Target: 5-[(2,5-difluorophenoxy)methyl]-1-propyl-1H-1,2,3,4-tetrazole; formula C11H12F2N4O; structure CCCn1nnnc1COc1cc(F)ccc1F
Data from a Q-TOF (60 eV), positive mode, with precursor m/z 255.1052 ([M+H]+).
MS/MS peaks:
# 30-100%
95.0296 / 113.0201
# 5-30%
74.0159 / 75.0237 / 85.0517 / 115.0358 / 141.0268 / 143.0309
Ion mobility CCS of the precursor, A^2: 154.1
